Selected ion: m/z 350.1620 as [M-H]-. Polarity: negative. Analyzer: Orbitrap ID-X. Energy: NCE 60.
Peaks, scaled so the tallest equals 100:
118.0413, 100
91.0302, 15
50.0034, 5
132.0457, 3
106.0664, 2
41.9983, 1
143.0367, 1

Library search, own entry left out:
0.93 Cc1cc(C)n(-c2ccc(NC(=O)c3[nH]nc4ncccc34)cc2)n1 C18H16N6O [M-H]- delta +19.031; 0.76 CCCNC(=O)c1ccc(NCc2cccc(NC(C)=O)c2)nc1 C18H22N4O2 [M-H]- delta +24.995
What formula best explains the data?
C19H21N5O2
Main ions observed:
118.0413 C6H4N3-
How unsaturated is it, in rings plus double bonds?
12
Resolved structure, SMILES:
Cc1cc(C(=O)NCC(C)C)ccc1NC(=O)c1ccc2[nH]ncc2n1
